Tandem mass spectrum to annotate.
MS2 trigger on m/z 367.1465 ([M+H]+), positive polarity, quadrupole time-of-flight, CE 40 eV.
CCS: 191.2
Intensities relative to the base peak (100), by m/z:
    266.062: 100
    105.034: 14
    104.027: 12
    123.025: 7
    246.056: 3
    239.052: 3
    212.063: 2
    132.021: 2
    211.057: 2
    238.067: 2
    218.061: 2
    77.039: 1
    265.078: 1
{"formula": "C21H19FN2O3", "groups": "amide; benzene ring; aryl fluoride", "smiles": "c1cccc(F)c1-c1cnc(-c2ccccc2C(=O)NC2CCOCC2)o1"}
